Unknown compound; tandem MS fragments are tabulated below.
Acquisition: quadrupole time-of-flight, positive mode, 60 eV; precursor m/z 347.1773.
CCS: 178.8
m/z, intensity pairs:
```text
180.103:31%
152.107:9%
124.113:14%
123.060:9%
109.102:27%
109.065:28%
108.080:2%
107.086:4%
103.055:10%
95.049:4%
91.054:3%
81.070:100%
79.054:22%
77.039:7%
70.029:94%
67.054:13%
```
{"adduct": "[M+H]+", "formula": "C19H23FN2O3", "groups": "amide, imide, benzene ring, aryl fluoride", "smiles": "C1CCCC2C(=O)N(C(C)C(=O)NCCc3cccc(F)c3)C(=O)C12"}
